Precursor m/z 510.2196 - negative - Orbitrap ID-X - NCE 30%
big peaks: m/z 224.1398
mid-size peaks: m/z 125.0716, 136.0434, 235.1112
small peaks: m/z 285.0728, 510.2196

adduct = [M-H]-
neutral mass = 511.2287
formula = C23H37N5O4S2
precursor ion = C23H36N5O4S2-
fragments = 285.0728 C12H17N2O2S2-, 224.1398 C11H18N3O2-, 136.0434 C4H10NO2S-, 125.0716 C6H9N2O-
groups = amide, secondary amine, sulfonamide, thioether, benzene ring
smiles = CCNCCS(=O)(=O)NCC1(c2ccccc2)SC(NC(=O)C(C)(C)C)=NN1C(=O)C(C)(C)C
name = Litronesib
